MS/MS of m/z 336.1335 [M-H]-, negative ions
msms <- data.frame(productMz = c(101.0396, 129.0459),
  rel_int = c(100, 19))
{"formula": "C17H18F3N3O", "smiles": "O=C(NCC1CCCC(C(F)(F)F)C1)c1cnnc2ccccc12", "instrument": "Bruker timsTOF Pro 2", "collision_energy": "60 eV", "ccs": "178.9"}
